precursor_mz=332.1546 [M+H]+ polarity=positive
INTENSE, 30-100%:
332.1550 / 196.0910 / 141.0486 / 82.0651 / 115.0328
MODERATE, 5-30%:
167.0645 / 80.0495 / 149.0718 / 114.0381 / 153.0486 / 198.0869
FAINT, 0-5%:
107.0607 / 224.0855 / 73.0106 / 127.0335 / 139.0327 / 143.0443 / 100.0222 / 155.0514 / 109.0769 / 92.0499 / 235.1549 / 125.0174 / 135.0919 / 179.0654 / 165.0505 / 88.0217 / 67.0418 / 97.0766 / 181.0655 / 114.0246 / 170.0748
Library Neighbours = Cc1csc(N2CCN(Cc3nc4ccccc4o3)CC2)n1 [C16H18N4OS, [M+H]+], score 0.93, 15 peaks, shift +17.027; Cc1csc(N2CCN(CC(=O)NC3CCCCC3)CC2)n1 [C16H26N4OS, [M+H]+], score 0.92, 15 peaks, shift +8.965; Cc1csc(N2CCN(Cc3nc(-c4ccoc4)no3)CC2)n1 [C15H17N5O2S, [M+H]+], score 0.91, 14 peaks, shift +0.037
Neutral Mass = 331.1467
Candidate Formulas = C16H21N5OS (+1.9 ppm), C11H27FN3O3PS (-6.5 ppm), C13H27F2NO2S2 (+6.6 ppm); 42 CHNOPSFCl formulas within 10 ppm
Formula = C16H21N5OS
Smiles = Cc1csc(N2CCN(CC(=O)NCc3ccccn3)CC2)n1
Instrument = Bruker timsTOF Pro 2
Collision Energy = stepped 20/40/60 eV
Ccs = 176.8
